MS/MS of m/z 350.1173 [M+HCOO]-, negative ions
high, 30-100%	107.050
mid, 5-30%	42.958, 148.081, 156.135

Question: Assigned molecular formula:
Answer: C15H19N3O2S
Question: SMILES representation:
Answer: CC(C)(C)c1nnc(CNC(=O)Cc2cccc(O)c2)s1
Question: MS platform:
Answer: Bruker timsTOF Pro 2
Question: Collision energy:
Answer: 40 eV
Question: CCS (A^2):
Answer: 264.2
